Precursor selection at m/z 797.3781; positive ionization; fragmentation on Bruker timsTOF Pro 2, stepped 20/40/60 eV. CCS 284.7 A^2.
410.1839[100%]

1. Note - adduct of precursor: [2M+Na]+
2. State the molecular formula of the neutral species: C24H25N3O2
